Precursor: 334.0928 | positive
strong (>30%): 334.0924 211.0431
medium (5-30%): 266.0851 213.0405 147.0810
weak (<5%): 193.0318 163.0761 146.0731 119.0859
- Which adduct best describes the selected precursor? [M+H]+
- Determine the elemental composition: C14H17F2NO4S
- Annotation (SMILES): CC1(C)Cc2cccc(S(=O)(=O)N3CC(OC(F)F)C3)c2O1
- Which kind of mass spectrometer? Bruker timsTOF Pro 2
- Energy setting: 20 eV
- Collision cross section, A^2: 167.7
